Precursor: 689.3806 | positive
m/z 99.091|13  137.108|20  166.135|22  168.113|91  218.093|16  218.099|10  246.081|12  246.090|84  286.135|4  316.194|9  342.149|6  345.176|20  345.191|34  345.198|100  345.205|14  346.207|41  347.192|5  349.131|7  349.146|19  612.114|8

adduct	[2M+H]+
formula	C15H28N4O3S
smiles	S(=O)(=O)(N1CCCC(C)C1)N1CCCC(N2CCNCC2=O)C1
instrument	Bruker timsTOF Pro 2
collision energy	stepped 20/40/60 eV
ccs	258.7
